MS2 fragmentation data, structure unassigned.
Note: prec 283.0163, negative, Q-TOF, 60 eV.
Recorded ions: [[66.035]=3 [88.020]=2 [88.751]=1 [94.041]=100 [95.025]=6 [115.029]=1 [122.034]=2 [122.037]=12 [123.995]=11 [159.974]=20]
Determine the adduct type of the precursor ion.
[M-H]-
exact_mass_neutral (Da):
284.0232
Parent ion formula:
C11H9Cl2N4O-
The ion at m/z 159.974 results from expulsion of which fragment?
C5H5N3O
Give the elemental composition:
C11H10Cl2N4O
SMILES:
O=C(CCc1nnc[nH]1)Nc1ccc(Cl)c(Cl)c1
